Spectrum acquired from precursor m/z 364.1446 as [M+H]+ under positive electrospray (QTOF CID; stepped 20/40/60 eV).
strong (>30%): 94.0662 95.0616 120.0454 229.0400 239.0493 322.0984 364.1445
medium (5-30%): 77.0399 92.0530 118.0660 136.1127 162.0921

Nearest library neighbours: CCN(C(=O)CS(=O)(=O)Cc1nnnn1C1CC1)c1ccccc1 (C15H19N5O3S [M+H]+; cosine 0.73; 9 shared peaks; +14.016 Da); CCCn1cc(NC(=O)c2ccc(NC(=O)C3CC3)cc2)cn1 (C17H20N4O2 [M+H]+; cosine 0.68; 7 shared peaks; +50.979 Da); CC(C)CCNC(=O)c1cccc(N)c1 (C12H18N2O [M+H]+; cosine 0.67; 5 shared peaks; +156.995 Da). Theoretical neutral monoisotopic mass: 363.1365. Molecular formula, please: C16H21N5O3S. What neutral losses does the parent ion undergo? C3H6 (propene) to 322.0984. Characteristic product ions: 77.0399 = phenyl. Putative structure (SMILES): CC(C)N(C(=O)CS(=O)(=O)Cc1nnnn1C1CC1)c1ccccc1.
